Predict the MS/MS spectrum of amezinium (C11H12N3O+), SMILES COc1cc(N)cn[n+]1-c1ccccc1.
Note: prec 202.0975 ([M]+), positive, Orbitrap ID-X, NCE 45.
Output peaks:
Tall (> 30 %)	186.0661 [C10H8N3O+], 95.0490, 106.0650, 202.0974 [C11H12N3O+], 91.0541, 170.0712 [C10H8N3+], 93.0572, 104.0493, 95.0239 [C4H3N2O+]
Medium (5–30 %)	79.0541 [C6H7+], 108.0806, 54.0338, 130.0650, 107.0728, 132.0681, 105.0446
